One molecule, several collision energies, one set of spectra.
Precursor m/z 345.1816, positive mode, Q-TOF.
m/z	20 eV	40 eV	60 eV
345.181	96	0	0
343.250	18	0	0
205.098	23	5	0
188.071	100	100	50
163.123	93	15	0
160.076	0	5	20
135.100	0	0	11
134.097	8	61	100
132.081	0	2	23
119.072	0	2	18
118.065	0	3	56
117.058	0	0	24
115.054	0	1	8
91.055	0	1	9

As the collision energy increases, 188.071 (C11H10NO2+) gives way to 134.097 (C9H12N+) as the dominant ion.
Question: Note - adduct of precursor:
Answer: [M+H]+
Question: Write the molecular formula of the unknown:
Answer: C19H24N2O4
Question: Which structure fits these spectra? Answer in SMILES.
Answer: CN1C(=O)CCc2cc(C(=O)NC3CCOC34CCOCC4)ccc21
